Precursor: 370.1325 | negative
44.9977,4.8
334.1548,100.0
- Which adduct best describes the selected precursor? [M+Cl]-
- Which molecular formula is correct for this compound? C20H21N3O2
- Key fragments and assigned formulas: 334.1548 C20H20N3O2-
- Which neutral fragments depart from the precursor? ClH (hydrogen chloride) to 334.1548
- Sum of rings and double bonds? 12
- 2D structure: CCOc1ccc(N2CC(c3nc4ccc(C)cc4[nH]3)CC2=O)cc1
- MS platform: Orbitrap ID-X
- CE: NCE 15
